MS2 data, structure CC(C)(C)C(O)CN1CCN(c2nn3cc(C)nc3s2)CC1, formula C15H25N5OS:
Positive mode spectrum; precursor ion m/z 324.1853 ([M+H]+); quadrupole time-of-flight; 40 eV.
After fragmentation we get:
dominant [30-100%]:
86.0062,113.0173,124.0873,324.1859 [C15H26N5OS+]
intermediate [5-30%]:
97.0765 [C5H9N2+],110.0719,115.0328,122.0714,123.0790 [C8H11O+],138.1030,167.0390 [C6H7N4S+],236.0964 [C10H14N5S+],250.1124 [C11H16N5S+]
minor [0-5%]:
70.0656 [C4H8N+],85.0764 [C4H9N2+],112.0866,136.0873,140.0280 [C5H6N3S+],181.0544 [C7H9N4S+],210.1608
CCS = 186.1
